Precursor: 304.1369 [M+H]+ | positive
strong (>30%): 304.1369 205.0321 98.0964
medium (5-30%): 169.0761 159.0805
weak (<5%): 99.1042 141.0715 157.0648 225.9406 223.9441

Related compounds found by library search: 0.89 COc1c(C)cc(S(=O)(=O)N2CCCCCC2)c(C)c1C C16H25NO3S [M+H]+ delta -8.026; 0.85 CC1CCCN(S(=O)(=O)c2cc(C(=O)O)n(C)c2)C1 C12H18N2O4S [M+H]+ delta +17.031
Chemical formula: C17H21NO2S
Assign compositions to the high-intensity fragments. 205.0321 C11H9O2S+, 98.0964 C6H12N+
SMILES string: c1cc(S(=O)(=O)N2CCC(C)CC2)cc2ccc(C)cc12
Instrument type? Orbitrap ID-X
CE: 20% (normalized)
